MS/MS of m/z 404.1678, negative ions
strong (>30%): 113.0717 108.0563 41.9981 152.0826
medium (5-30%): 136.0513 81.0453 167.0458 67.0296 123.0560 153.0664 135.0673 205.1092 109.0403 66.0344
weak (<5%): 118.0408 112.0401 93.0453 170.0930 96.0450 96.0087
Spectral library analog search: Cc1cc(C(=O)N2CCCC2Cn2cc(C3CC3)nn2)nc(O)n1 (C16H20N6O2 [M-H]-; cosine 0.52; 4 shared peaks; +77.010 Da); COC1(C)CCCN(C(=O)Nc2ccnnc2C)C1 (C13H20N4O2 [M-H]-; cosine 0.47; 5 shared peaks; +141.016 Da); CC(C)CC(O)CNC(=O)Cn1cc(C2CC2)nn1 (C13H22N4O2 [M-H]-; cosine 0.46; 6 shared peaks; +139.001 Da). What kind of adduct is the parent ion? [M-H]-. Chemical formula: C17H23N7O5. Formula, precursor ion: C17H22N7O5-. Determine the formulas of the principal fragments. 152.0826 C7H10N3O-; 136.0513 C6H6N3O-; 113.0717 C5H9N2O-; 108.0563 C5H6N3-; 41.9981 CNO-. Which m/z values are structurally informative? 41.9981 = cyanate. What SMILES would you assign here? C1CC(C(N)=O)N(C(=O)C(Cc2cnc[nH]2)NC(=O)C2CC(=O)N(C)C(=O)N2)C1. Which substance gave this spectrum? Taltirelin. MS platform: Orbitrap ID-X. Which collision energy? NCE 60%.
